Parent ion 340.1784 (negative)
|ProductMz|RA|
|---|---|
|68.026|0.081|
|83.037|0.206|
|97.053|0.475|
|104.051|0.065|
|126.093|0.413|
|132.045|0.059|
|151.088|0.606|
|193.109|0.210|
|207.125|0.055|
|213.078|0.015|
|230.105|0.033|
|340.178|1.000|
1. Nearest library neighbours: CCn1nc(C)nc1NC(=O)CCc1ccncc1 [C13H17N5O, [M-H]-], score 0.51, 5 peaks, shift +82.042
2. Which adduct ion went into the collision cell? [M-H]-
3. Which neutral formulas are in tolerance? C18H23N5O2 (+1.5 ppm), C17H28ClN3O2 (-3.9 ppm), C13H24ClN9 (+4.0 ppm), C13H23F4N5O (+5.3 ppm); 33 CHNOPSFCl formulas within 10 ppm
4. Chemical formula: C18H23N5O2
5. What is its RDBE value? 10
6. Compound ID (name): N-{1-[(benzylcarbamoyl)methyl]-1H-1,2,4-triazol-3-yl}-3-cyclopropylbutanamide
7. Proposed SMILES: CC(CC(=O)Nc1ncn(CC(=O)NCc2ccccc2)n1)C1CC1
8. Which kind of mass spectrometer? Bruker timsTOF Pro 2
9. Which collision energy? stepped 20/40/60 eV
10. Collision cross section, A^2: 190.5
